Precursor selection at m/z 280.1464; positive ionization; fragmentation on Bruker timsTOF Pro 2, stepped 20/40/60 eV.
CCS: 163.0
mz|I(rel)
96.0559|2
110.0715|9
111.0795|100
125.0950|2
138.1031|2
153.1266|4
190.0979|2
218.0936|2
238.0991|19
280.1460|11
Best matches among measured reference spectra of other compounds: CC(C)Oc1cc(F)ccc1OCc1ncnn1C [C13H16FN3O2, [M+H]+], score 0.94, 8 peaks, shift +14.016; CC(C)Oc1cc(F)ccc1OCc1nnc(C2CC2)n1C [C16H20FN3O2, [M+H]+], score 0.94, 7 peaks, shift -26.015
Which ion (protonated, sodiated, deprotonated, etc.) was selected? [M+H]+
Which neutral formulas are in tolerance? C11H19F2N3O3 (-1.2 ppm), C14H18FN3O2 (+2.9 ppm), C12H23FNO3P (-3.0 ppm); 14 CHNOPSFCl formulas within 10 ppm
Best-fit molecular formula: C14H18FN3O2
Assigned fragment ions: 238.0991 C11H13FN3O2+, 110.0715 C5H8N3+
Proposed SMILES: Cc1nnc(COc2ccc(F)cc2OC(C)C)n1C
